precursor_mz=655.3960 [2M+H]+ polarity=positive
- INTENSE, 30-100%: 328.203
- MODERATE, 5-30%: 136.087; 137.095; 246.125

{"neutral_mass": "327.1947", "formula": "C19H25N3O2", "fragments": "328.203 C19H26N3O2+, 246.125 C13H16N3O2+, 137.095 C9H13O+, 136.087 C7H10N3+", "groups": "benzene ring", "smiles": "c1cc(OC2CCCCC2)ccc1OCc1nnc2n1CCCC2", "name": "3-{[4-(cyclohexyloxy)phenoxy]methyl}-5H,6H,7H,8H-[1,2,4]triazolo[4,3-a]pyridine", "instrument": "Bruker timsTOF Pro 2", "collision_energy": "stepped 20/40/60 eV", "ccs": "262.5"}
